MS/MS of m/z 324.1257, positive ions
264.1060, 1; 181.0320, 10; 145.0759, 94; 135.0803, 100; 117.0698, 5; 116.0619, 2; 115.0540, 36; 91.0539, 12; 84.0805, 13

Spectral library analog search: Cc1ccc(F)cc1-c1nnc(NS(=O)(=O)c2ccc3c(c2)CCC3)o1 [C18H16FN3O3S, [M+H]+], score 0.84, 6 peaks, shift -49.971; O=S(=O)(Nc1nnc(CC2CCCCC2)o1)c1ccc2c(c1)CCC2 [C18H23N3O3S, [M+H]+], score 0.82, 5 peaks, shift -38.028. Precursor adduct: [M+H]+. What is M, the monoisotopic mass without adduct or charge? 323.1191. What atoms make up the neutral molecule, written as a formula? C16H21NO4S. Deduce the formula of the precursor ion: C16H22NO4S+. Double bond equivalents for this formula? 7. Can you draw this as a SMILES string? O=C(O)CC1CCCCN1S(=O)(=O)c1ccc2c(c1)CCC2. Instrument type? Orbitrap ID-X. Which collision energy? 60% (normalized).
